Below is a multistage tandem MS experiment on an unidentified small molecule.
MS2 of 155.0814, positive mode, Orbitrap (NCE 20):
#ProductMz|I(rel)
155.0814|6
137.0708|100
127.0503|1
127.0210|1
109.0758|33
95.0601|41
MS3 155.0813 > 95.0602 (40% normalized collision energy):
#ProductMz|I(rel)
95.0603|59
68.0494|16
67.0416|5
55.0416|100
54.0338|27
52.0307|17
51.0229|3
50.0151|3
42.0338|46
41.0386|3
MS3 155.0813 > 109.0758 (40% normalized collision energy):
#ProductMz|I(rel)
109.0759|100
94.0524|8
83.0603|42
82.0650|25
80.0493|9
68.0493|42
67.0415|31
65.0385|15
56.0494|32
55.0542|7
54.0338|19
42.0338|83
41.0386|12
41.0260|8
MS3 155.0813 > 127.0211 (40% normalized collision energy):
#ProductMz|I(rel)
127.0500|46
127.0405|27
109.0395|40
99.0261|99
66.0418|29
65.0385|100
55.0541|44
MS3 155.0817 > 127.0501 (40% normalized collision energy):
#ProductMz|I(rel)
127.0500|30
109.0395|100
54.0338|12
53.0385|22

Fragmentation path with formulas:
C7H11N2O2+ -(C2H4O2)-> C5H7N2+
C7H11N2O2+ -(CH2O2)-> C6H9N2+
C7H11N2O2+ -(C2H4)-> C5H7N2O2+
1. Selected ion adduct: [M+H]+
2. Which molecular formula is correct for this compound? C7H10N2O2
3. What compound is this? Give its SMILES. Cn1ccc(CCC(=O)O)n1
